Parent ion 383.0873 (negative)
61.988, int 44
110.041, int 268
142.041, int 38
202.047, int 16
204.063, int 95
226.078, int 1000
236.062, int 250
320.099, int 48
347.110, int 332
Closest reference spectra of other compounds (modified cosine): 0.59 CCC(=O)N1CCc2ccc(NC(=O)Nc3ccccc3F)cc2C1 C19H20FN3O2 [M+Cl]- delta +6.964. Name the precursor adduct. [M+Cl]-. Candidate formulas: C20H14F2N4 (-2.2 ppm), C17H20F4OS (+2.3 ppm), C19H21FO3S (-4.7 ppm); 44 CHNOPSFCl formulas within 5 ppm. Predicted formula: C20H14F2N4. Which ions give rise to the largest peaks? 347.110 C20H13F2N4-; 236.062 C14H7FN3-; 110.041 C6H5FN-. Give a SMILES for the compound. Fc1ccc(Nc2nc3ccccc3nc2Nc2ccc(F)cc2)cc1. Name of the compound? N2,N3-bis(4-fluorophenyl)quinoxaline-2,3-diamine. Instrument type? Orbitrap ID-X. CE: NCE 60.
